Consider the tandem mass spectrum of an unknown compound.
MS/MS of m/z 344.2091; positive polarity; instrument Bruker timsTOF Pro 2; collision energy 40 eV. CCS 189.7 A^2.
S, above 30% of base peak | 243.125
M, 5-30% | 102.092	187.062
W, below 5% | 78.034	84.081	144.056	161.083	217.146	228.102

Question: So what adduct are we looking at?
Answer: [M+H]+
Question: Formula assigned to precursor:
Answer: C18H26N5O2+
Question: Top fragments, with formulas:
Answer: 243.125 C13H15N4O+, 187.062 C9H7N4O+, 144.056 C8H6N3+, 102.092 C5H12NO+
Question: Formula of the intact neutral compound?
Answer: C18H25N5O2
Question: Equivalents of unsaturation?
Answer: 9
Question: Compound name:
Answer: N-[3-tert-butyl-1-(pyridin-2-yl)-1H-pyrazol-5-yl]-2-(hydroxymethyl)pyrrolidine-1-carboxamide
Question: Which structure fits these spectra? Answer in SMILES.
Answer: CC(C)(C)c1cc(NC(=O)N2CCCC2CO)n(-c2ccccn2)n1
